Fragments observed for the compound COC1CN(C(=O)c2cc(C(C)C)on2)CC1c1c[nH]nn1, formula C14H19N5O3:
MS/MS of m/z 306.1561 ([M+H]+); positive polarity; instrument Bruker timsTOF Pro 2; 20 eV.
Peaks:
INTENSE: 138.055 [C7H8NO2+]; 195.088 [C8H11N4O2+]; 306.157 [C14H20N5O3+]
MODERATE: 80.049 [C5H6N+]; 92.049 [C6H6N+]; 107.061 [C6H7N2+]; 112.076 [C6H10NO+]; 124.076; 135.056 [C7H7N2O+]; 145.040 [C8H5N2O+]; 220.109; 228.113; 246.123; 261.124; 274.130 [C13H16N5O2+]; 278.149
Ion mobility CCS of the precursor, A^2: 172.8
